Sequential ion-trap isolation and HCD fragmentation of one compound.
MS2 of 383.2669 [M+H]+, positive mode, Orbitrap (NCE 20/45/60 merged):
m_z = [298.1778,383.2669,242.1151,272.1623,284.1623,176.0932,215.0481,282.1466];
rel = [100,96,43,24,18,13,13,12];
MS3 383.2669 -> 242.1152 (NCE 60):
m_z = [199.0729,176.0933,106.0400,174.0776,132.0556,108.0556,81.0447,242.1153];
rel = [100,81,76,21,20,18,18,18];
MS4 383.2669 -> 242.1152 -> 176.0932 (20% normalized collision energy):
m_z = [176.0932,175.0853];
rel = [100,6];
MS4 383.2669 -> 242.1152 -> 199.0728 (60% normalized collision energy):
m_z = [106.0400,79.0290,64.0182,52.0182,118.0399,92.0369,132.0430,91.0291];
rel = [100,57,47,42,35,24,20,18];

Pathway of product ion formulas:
C20H31N8+ -(C9H19N)-> C11H12N7+ -(C3H2N2)-> C8H10N5+
C20H31N8+ -(C9H19N)-> C11H12N7+ -(C2H5N)-> C9H7N6+
Q: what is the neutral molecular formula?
C20H30N8
Name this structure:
spastazoline
Deduced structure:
CC(C)C1CN(c2nc(Nc3cc(C(C)(C)C)[nH]n3)c3cc[nH]c3n2)CCN1
